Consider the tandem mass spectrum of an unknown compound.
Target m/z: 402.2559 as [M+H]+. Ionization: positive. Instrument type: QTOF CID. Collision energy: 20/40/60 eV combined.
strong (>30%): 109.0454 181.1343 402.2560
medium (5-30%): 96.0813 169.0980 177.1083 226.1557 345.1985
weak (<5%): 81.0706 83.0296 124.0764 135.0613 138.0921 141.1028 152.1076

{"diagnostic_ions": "109.0454 = fluorobenzyl", "formula": "C23H32FN3O2", "smiles": "O=C(CN1CCC(C(=O)NC2CC2)CC1)NC(c1ccc(F)cc1)C1CCCC1"}
